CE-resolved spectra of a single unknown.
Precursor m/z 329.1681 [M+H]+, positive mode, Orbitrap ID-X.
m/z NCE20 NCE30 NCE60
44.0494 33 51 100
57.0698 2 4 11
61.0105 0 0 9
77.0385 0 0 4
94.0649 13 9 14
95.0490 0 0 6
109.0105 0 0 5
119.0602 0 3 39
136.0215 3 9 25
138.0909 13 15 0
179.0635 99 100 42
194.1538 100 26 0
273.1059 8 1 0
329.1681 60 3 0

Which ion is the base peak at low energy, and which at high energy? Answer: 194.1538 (C12H20NO+) and 44.0494 (C2H6N+), respectively.
Question: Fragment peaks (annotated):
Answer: 194.1538 C12H20NO+, 179.0635 C9H11N2S+, 138.0909 C8H12NO+, 136.0215 C7H6NS+, 94.0649 C6H8N+, 57.0698 C4H9+, 44.0494 C2H6N+
Question: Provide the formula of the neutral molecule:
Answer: C19H24N2OS
Question: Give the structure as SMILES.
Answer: CC(C)(C)c1ccc(OCCNC(=S)Nc2ccccc2)cc1
